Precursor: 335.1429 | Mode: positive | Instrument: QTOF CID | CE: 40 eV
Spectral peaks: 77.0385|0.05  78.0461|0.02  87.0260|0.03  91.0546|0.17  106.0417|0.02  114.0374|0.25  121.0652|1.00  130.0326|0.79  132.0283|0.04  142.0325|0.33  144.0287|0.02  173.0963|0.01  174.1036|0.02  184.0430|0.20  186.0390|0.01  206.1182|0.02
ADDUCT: [M+H]+
FORMULA: C17H22N2O3S
SMILES: COc1cccc(CN(C)C(=O)CCn2c(C)c(C)sc2=O)c1
NAME: 3-(4,5-dimethyl-2-oxo-2,3-dihydro-1,3-thiazol-3-yl)-N-[(3-methoxyphenyl)methyl]-N-methylpropanamide
